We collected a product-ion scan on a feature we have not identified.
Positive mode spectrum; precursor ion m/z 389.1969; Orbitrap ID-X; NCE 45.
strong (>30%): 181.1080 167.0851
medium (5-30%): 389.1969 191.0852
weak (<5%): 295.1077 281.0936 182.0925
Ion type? [M+H]+
Fragment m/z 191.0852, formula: C15H11+
Formula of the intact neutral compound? C23H24N4O2
What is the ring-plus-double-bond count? 14
Which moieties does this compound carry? amide; aniline nitrogen; benzene ring; morpholine; pyrimidine
SMILES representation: c1ccccc1C(CC(=O)Nc1cc(N2CCOCC2)ncn1)c1ccccc1
